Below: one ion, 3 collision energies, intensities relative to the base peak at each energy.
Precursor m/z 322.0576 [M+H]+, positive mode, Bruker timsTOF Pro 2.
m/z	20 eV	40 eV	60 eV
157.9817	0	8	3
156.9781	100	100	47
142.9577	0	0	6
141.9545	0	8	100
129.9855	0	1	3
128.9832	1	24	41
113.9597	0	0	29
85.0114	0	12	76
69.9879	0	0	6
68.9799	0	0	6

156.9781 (C6H5OS2+) is most intense at low collision energy but is overtaken by 141.9545 (C5H2OS2+) at high collision energy.
FRAGMENTS: 156.9781 C6H5OS2+, 141.9545 C5H2OS2+, 128.9832 C5H5S2+, 113.9597 C4H2S2+, 85.0114 C4H5S+
FORMULA: C15H15NO3S2
SMILES: c1cc(NC(=O)c2sccc2SC)ccc1CCC(=O)O
NAME: 3-{4-[3-(methylsulfanyl)thiophene-2-amido]phenyl}propanoic acid
